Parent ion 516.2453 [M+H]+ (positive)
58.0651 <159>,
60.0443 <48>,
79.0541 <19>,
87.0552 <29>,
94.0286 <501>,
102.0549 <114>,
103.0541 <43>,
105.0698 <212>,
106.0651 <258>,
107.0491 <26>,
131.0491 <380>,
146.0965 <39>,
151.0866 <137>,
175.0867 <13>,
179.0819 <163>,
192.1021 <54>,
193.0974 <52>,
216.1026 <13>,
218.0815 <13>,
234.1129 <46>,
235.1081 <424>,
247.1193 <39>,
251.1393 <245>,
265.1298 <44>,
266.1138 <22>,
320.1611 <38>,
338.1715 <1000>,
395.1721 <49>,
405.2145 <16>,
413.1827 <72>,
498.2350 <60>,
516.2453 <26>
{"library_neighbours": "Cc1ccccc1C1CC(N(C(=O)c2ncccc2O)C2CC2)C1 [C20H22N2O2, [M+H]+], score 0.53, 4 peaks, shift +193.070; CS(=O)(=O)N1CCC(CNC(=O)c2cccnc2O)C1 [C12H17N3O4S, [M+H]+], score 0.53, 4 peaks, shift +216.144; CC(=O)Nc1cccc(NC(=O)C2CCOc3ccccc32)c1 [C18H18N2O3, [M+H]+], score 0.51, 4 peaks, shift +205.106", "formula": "C25H33N5O7", "precursor_ion": "C25H34N5O7+", "fragments": "338.1715 C16H24N3O5+; 235.1081 C12H15N2O3+; 94.0286 C5H4NO+", "class": "Peptidomimetics / Hybrid peptides", "smiles": "CCC(NC(=O)CC(NC(=O)C(CO)NC(=O)C(CC)NC(=O)c1ccc[nH]1)c1ccccc1)C(=O)O", "name": "Asterinin D", "reported_from": "Aster tataricus", "instrument": "Orbitrap ID-X", "collision_energy": "merged NCE 15/20/60"}
